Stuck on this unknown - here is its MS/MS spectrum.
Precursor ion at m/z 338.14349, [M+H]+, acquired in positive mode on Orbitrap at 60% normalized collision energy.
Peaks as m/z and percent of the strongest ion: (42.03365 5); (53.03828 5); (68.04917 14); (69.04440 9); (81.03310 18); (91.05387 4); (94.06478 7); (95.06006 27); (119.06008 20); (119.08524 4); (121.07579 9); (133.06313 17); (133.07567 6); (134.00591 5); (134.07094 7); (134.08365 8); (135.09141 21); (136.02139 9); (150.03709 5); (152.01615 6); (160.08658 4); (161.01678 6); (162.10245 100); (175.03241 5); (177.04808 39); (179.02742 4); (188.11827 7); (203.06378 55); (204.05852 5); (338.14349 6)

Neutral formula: C18H19N5S
Does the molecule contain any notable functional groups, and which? aniline nitrogen, benzene ring, piperazine, pyrimidine
Which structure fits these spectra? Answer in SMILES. c1ccc2c(N3CCN(c4ccnc(C5CC5)n4)CC3)nsc2c1
